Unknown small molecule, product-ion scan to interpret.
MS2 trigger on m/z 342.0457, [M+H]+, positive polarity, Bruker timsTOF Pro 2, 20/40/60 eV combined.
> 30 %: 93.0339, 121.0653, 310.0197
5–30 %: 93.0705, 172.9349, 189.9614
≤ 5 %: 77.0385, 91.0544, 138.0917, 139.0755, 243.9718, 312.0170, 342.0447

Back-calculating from [M+H]+, 342.0457 - 1.0073 yields a neutral mass of 341.0384 Da.
Elemental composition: C13H16BrN3O3, +2.7 ppm, RDBE 7.
Can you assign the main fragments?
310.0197 C12H13BrN3O2+, loss of methanol (CH4O)
243.9718 C7H7BrN3O2+, loss of C6H10O
189.9614 C4H5BrN3O+, loss of C9H12O2
172.9349 C4H2BrN2O+, loss of C9H15NO2
121.0653 C8H9O+, loss of C5H8BrN3O2
93.0705 C7H9+, loss of C6H8BrN3O3
93.0339 C6H5O+, loss of C7H12BrN3O2
These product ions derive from COC(=O)C1C2CCC(C2)C1NC(=O)c1[nH]ncc1Br, molecular formula C13H16BrN3O3.
